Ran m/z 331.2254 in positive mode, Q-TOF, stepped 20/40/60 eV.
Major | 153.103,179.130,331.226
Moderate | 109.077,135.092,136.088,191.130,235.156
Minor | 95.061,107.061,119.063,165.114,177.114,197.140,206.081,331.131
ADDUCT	[M+H]+
FORMULA	C17H26N6O
GROUPS	morpholine; pyrazole; pyrimidine
SMILES	Cc1cc(N(C)C)nc(N2CCOC(Cn3nc(C)cc3C)C2)n1
